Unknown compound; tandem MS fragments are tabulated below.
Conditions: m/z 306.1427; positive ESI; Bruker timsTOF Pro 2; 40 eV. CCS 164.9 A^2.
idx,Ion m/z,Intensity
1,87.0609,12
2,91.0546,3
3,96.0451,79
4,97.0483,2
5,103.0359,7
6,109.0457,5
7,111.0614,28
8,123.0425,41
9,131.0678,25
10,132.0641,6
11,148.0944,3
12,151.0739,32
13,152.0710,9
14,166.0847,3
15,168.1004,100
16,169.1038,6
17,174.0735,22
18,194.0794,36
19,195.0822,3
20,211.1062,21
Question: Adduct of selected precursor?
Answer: [M+H]+
Question: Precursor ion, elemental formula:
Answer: C13H19F3N3O2+
Question: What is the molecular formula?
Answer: C13H18F3N3O2
Question: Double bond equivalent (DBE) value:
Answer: 5
Question: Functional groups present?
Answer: urea, piperidine, trifluoromethyl
Question: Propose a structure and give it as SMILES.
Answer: Cc1ocnc1CNC(=O)N1CCCC(CC(F)(F)F)C1
